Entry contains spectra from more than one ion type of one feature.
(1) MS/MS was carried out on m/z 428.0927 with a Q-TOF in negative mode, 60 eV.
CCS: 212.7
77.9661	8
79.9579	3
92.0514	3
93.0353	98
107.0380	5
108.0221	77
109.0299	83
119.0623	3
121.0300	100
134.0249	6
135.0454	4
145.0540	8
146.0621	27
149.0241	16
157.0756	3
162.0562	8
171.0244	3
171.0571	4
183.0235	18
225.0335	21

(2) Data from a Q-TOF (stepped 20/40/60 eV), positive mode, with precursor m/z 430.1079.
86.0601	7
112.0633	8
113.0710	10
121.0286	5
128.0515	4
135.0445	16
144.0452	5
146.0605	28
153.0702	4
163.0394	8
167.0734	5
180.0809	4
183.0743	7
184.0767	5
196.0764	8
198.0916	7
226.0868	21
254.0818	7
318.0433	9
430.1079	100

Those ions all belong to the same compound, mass 429.1000 from 428.0927 as [M-H]-, 429.1006 from 430.1079 as [M+H]+.
- Formula: C20H19N3O6S
- Annotate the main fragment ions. from the [M+H]+ precursor, 318.0433 C15H12NO5S+; 226.0868 C14H12NO2+; 146.0605 C9H8NO+; 135.0445 C8H7O2+; 113.0710 C5H9N2O+
- Please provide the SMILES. Cc1noc(NS(=O)(=O)c2ccc(NC(=O)C3COc4ccccc4O3)cc2)c1C
